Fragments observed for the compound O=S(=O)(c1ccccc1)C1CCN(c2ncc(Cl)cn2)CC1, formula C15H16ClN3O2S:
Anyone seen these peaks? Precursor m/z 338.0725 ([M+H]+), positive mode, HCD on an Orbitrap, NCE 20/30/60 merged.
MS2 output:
Faint, <5%: 55.0540 [C4H7+]; 67.0539 [C5H7+]; 130.0163 [C4H5ClN3+]; 131.0003; 140.0006 [C5H3ClN3+]; 154.0163 [C6H5ClN3+] | Intense, >30%: 142.0164 [C5H5ClN3+]; 168.0321 [C7H7ClN3+]; 196.0636 [C9H11ClN3+]; 338.0725 [C15H17ClN3O2S+]
